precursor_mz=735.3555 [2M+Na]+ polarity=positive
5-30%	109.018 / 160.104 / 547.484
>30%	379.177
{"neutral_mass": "356.1848", "formula": "C19H24N4O3", "precursor_ion": "C38H48N8NaO6+", "smiles": "O=C(c1ccc(O)cc1)N1CCN(Cc2nc(C3CCCC3)no2)CC1", "instrument": "Bruker timsTOF Pro 2", "collision_energy": "60 eV", "ccs": "268.5"}
